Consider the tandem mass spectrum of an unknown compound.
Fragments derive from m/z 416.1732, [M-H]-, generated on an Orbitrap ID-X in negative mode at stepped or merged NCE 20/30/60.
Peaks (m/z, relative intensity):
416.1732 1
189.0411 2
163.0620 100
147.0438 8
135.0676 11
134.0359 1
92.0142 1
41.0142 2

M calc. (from [M-H]-): 416.1732 + 1.0073 = 417.1805 Da
Of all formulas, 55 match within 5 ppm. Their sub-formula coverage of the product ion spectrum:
C23H23N5O3 +0.9 ppm, 100%
C20H24FN5O4 -1.8 ppm, 100%
C15H27N7O5S +2.5 ppm, 100%
Result: C23H23N5O3 (+0.9 ppm, RDBE 15). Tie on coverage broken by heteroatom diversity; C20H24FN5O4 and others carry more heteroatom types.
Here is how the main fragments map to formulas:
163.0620 C7H7N4O-, loss of C16H15NO2
147.0438 C7H5N3O-, loss of C16H17N2O2
135.0676 C6H7N4-, loss of C17H15NO3
Annotated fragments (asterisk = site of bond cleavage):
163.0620 *NCc1nc(-c2ccco2)n[nH]1
147.0438 *Cc1nc(-c2ccco2)n[nH]1
Formula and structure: C23H23N5O3; COc1ccc(C(NC(=O)NCc2nc(-c3ccco3)n[nH]2)c2ccc(C)cc2)cc1
